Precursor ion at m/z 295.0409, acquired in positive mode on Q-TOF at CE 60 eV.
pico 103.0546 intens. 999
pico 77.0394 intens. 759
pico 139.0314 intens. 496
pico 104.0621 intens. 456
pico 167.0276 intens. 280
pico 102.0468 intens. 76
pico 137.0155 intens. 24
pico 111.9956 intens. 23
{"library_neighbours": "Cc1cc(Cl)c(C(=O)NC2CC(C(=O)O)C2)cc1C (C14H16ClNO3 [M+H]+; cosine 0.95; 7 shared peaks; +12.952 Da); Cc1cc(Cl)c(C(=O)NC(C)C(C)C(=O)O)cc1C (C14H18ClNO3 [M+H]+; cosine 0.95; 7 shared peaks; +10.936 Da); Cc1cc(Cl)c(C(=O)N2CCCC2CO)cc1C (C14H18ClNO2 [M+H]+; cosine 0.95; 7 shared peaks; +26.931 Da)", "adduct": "[M+H]+", "candidate_formulas": "C14H12Cl2N2O (+3.2 ppm), C7H13F3N2O3S2 (+5.6 ppm), C18H8F2S (+7.3 ppm), C10H4F2N6O3 (+7.9 ppm); 71 CHNOPSFCl formulas within 10 ppm", "formula": "C14H12Cl2N2O", "precursor_ion": "C14H13Cl2N2O+", "fragments": "167.0276 C9H8ClO+, 139.0314 C8H8Cl+, 104.0621 C8H8+, 103.0546 C8H7+, 77.0394 C6H5+", "smiles": "Cc1cc(Cl)c(C(=O)Nc2ncccc2Cl)cc1C", "name": "2-chloro-N-(3-chloropyridin-2-yl)-4,5-dimethylbenzamide"}
